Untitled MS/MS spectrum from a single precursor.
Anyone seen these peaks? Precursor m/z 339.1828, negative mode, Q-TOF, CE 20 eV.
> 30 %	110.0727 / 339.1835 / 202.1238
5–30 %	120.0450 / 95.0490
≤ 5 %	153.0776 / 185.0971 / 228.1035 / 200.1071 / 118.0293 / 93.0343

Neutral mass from [M-H]-: 339.1828 + 1.0073 = 340.1901 Da.
36 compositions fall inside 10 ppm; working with C19H24N4O2 (+0.4 ppm; RDBE 10).
Fragment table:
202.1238 C13H16NO-, loss of C6H7N3O
185.0971 C13H13O-, loss of C6H10N4O
153.0776 C6H9N4O-, loss of C13H14O
120.0450 C7H6NO-, loss of C12H17N3O
110.0727 C5H8N3-, loss of C14H15NO2
95.0490 C6H7O-, loss of C13H16N4O
Parts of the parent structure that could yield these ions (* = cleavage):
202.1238 *NC1CC2(CCCC2)Oc2ccccc21
185.0971 *C1CC2(CCCC2)Oc2ccccc21
153.0776 *NC(=O)Nc1cc(C)nn1C
110.0727 *Nc1cc(C)nn1C
Thus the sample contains 1-{3,4-dihydrospiro[1-benzopyran-2,1'-cyclopentan]-4-yl}-3-(1,3-dimethyl-1H-pyrazol-5-yl)urea (C19H24N4O2), drawn as Cc1cc(NC(=O)NC2CC3(CCCC3)Oc3ccccc32)n(C)n1.
